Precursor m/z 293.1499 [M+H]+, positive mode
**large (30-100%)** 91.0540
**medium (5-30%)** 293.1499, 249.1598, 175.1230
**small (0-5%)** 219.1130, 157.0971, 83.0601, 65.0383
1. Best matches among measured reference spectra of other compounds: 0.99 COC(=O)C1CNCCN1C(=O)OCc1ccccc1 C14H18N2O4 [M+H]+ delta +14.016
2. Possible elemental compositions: C15H20N2O4 (+1.1 ppm), C8H20N8O2S (-1.3 ppm), C18H19F3 (-4.3 ppm); 11 CHNOPSFCl formulas within 5 ppm
3. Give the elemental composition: C15H20N2O4
4. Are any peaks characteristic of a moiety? 91.0540 = benzyl/tropylium
5. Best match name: 1-Benzyl 2-ethyl piperazine-1,2-dicarboxylate
6. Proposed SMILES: c1cccc(COC(=O)N2CCNCC2C(=O)OCC)c1
7. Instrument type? Orbitrap ID-X
8. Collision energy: NCE 15/20/60 merged
